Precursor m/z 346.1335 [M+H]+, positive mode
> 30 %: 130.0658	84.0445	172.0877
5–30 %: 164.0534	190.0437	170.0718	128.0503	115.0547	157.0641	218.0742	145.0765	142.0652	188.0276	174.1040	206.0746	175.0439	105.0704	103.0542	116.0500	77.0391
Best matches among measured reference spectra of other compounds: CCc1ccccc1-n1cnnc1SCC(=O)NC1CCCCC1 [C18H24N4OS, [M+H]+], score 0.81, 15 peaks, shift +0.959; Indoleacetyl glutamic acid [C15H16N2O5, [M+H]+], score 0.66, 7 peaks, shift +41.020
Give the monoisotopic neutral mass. 345.1259
Which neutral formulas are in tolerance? C10H18F3N5O5 (+0.6 ppm), C16H19N5O2S (+0.8 ppm), C13H23ClF3N3S (+2.6 ppm), C8H24ClN9S2 (-6.5 ppm), C12H21F2NO8 (+7.8 ppm); 65 CHNOPSFCl formulas within 10 ppm
Elemental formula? C16H19N5O2S
SMILES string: n1ncn(-c2ccccc2CC)c1SCC(=O)NC1CNC(=O)C1
Instrument: Bruker timsTOF Pro 2
Collision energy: 60 eV
CCS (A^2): 175.6
